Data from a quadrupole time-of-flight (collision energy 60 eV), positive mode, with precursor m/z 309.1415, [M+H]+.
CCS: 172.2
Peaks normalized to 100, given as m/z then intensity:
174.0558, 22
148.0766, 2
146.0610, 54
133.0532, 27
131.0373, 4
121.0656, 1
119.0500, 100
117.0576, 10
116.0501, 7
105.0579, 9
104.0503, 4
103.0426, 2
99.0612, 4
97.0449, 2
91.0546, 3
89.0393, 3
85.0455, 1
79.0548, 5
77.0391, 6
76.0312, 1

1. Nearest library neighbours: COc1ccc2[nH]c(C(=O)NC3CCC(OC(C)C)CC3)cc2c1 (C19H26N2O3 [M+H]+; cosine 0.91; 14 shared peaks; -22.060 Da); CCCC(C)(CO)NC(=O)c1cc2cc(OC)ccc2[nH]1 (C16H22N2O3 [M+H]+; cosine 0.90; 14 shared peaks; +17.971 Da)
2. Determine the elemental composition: C16H18F2N2O2
3. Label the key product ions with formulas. 174.0558 C10H8NO2+, 117.0576 C8H7N+, 116.0501 C5H7FNO+, 105.0579 C7H7N+, 99.0612 C6H8F+, 79.0548 C6H7+, 77.0391 C6H5+
4. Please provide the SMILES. COc1ccc2[nH]c(C(=O)NCC3CCCC3(F)F)cc2c1
